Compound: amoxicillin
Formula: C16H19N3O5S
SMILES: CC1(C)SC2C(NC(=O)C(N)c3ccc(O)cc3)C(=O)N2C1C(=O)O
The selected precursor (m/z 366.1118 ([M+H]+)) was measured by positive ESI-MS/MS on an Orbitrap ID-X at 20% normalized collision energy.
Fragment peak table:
70.0651 [8] C4H8N+, 114.0008 [100] C4H4NOS+, 134.0600 [3] C8H8NO+
156.0516 [18], 160.0427 [28] C6H10NO2S+, 180.0480 [6]
190.0501 [7] C10H8NO3+, 208.0428 [32] C10H10NO2S+, 211.0716 [11] C9H11N2O4+
234.0223 [6] C11H8NO3S+, 288.0942 [8] C15H16N2O2S+, 349.0856 [2] C16H17N2O5S+
